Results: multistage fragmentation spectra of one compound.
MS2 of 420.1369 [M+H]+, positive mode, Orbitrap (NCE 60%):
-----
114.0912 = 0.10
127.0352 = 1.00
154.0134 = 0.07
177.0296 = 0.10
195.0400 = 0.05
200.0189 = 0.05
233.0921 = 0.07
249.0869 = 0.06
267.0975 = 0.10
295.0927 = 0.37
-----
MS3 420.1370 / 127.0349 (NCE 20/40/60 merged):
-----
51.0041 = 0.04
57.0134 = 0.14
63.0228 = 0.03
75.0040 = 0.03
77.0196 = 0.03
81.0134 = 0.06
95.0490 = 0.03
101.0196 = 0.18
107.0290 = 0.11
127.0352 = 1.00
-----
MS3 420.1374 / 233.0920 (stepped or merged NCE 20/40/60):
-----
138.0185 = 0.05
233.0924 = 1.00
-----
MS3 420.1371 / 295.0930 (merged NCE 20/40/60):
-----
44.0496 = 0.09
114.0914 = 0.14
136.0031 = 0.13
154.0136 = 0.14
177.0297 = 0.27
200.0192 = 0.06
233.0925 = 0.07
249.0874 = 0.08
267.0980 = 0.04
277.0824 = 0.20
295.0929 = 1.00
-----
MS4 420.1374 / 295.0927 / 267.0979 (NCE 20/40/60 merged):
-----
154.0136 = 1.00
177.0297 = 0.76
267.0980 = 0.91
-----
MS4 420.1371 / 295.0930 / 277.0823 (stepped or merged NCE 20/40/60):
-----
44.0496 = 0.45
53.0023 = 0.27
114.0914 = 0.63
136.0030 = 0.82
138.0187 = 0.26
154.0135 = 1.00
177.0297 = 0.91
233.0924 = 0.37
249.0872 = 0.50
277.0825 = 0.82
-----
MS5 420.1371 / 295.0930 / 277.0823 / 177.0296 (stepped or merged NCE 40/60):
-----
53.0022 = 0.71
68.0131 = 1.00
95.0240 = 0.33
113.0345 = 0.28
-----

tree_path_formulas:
C20H20F2N3O5+, minus C8H7F2NO2 gives C12H13N2O3+
1. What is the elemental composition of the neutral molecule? C20H19F2N3O5
2. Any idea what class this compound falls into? Pyridinecarboxylic acids and derivatives
3. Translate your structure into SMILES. CC1CCOC2Cn3cc(C(=O)NCc4ccc(F)cc4F)c(=O)c(O)c3C(=O)N12
4. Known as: Dolutegravir
